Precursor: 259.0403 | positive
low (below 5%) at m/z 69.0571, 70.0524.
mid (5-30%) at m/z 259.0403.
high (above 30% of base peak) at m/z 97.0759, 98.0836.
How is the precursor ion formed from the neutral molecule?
[M+H]+
Give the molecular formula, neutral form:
C11H12Cl2N2O
Precursor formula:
C11H13Cl2N2O+
For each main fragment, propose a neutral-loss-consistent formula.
98.0836 C5H10N2+, 97.0759 C5H9N2+
Degree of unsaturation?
6
Which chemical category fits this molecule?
Benzene and substituted derivatives / Halobenzenes
What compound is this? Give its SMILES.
CC(Oc1c(Cl)cccc1Cl)C1=NCCN1
Annotated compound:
Lofexidine
Instrument:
Orbitrap ID-X
Which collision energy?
merged NCE 20/30/60
